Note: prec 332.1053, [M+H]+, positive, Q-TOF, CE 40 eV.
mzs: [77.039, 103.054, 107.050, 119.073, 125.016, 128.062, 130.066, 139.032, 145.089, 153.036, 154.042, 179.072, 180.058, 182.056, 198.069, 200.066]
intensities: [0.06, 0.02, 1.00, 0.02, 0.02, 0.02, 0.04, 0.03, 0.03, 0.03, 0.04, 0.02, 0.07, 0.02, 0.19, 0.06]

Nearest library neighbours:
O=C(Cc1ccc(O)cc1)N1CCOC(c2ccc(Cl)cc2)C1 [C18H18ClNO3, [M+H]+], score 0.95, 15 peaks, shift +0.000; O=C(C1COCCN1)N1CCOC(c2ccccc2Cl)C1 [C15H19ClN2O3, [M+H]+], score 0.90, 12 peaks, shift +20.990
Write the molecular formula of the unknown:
C18H18ClNO3
Product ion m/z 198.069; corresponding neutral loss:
C8H6O2
Fingerprint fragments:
125.016 = chlorobenzyl; 107.050 = hydroxybenzyl; 77.039 = phenyl
Suggested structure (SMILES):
O=C(Cc1ccc(O)cc1)N1CCOC(c2cccc(Cl)c2)C1
